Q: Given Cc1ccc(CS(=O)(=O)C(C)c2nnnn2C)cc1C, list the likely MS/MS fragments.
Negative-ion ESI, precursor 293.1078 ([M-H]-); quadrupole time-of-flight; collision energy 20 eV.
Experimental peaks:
```
174.0219 / 100 <C4H6N4O2S->,
293.1078 / 25 <C13H17N4O2S->,
111.0025 / 11,
182.0408 / 8,
156.0116 / 3,
126.0007 / 2,
69.0089 / 2
```
